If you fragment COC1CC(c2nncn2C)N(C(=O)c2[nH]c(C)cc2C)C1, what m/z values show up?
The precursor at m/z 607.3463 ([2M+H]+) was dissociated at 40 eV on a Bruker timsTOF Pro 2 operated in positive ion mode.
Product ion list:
84.0547|9 (C3H6N3+); 100.0757|14 (C5H10NO+); 122.0617|12 (C7H8NO+); 183.1249|100 (C8H15N4O+); 190.1226|2; 205.1115|3; 304.1776|43 (C15H22N5O2+)
Ion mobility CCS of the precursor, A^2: 233.2
